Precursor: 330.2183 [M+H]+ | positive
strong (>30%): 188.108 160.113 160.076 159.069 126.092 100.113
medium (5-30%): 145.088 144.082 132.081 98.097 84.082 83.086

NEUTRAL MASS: 329.2103
CANDIDATE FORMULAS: C19H27N3O2 (+2.1 ppm), C9H25F2N9O2 (+3.3 ppm), C14H28ClN7 (+4.7 ppm); 19 CHNOPSFCl formulas within 10 ppm
FORMULA: C19H27N3O2
DIAGNOSTIC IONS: 84.082 = tetrahydropyridinium (piperidine type)
SMILES: CCOc1cccc2[nH]cc(CCNC(=O)N3CCCC(C)C3)c12
INSTRUMENT: Bruker timsTOF Pro 2
COLLISION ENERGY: 40 eV
CCS: 172.9
